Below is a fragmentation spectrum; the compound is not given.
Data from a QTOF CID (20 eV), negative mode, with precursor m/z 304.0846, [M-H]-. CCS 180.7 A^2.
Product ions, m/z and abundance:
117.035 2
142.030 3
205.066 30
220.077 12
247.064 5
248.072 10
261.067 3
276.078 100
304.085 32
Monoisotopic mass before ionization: 305.0913. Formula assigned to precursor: C16H10N5O2-. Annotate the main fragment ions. 220.077 C15H10NO-; 142.030 C9H4NO-. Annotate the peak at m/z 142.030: C9H4NO-. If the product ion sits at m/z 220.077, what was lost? CN4O. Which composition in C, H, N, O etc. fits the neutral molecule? C16H11N5O2. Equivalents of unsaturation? 14. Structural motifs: amide, benzene ring, furan. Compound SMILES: O=C(Nc1cccc(-c2nn[nH]n2)c1)c1cc2ccccc2o1. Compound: N-[3-(1H-1,2,3,4-tetrazol-5-yl)phenyl]-1-benzofuran-2-carboxamide.
